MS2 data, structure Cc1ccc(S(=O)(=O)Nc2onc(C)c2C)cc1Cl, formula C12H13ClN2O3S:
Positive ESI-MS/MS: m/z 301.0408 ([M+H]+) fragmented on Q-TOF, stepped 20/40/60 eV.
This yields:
strong (above 30% of base peak) | 86.060 87.001 89.039 112.064 125.016 301.041
medium (5-30%) | 68.050 71.037 91.054 95.061 96.045 99.000 111.056 146.073 160.089 172.983 188.978
CCS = 168.8
